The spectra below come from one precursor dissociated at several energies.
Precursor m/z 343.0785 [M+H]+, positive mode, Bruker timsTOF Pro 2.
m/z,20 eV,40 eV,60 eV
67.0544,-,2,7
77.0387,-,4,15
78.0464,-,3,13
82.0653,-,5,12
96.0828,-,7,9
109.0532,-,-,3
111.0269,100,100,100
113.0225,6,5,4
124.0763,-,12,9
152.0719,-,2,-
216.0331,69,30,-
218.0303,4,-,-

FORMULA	C14H18N2O4S2
SMILES	Cc1ccc(CNC(=O)c2cc(S(=O)(=O)N(C)C)oc2C)s1
